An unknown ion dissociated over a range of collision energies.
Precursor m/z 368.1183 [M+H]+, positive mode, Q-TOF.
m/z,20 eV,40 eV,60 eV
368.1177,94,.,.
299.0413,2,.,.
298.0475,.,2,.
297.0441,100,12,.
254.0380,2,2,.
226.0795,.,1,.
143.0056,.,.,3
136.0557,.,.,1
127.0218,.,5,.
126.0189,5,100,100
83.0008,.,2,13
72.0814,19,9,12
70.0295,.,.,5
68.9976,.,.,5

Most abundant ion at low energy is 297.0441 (C13H11ClFN2O3+); at high energy it is 126.0189 (C5H4NO3+).
- Can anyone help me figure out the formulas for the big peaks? 297.0441 C13H11ClFN2O3+, 126.0189 C5H4NO3+, 72.0814 C4H10N+
- Formula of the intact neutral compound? C17H19ClFN3O3
- Assigned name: N-[2-(2-chloro-6-fluorophenyl)-2-(pyrrolidin-1-yl)ethyl]-3-methoxy-1,2-oxazole-5-carboxamide
- Resolved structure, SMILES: COc1cc(C(=O)NCC(c2c(F)cccc2Cl)N2CCCC2)on1
